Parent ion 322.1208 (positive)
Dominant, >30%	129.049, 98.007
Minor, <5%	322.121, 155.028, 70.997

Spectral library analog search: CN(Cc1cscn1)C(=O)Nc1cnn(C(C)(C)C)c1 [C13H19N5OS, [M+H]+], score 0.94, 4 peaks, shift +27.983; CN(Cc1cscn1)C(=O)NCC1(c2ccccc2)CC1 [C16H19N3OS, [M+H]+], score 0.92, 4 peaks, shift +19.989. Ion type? [M+H]+. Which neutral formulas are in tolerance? C16H20NO4P (+1.6 ppm), C13H21F2N3S2 (-3.0 ppm), C13H18F3N3OS (+3.9 ppm), C13H16ClN7O (+9.5 ppm); 51 CHNOPSFCl formulas within 10 ppm. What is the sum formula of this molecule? C13H18F3N3OS. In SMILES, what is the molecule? CN(Cc1cscn1)C(=O)NC(C1CCCC1)C(F)(F)F. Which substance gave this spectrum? 1-(1-cyclopentyl-2,2,2-trifluoroethyl)-3-methyl-3-[(1,3-thiazol-4-yl)methyl]urea. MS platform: Bruker timsTOF Pro 2. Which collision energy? 20/40/60 eV combined. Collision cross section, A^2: 170.6.
